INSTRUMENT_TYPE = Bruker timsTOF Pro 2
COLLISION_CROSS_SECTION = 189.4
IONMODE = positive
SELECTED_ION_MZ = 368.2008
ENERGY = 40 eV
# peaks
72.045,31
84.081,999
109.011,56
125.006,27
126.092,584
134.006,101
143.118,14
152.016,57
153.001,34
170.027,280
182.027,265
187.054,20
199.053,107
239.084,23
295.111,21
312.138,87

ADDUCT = [M+H]+
FORMULA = C18H29N3O3S
FRAGMENTS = 312.138 C14H22N3O3S+; 199.053 C8H11N2O2S+; 182.027 C8H8NO2S+; 170.027 C7H8NO2S+; 152.016 C7H6NOS+; 134.006 C7H4NS+; 126.092 C7H12NO+; 84.081 C5H10N+
NEUTRAL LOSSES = C4H8 (butene) to 312.138
DIAGNOSTIC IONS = 84.081 = tetrahydropyridinium (piperidine type)
GROUPS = amide; secondary amine; sulfonamide; benzene ring; piperidine
SMILES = CC(=O)N1CCC(NCc2ccccc2S(=O)(=O)NC(C)(C)C)CC1
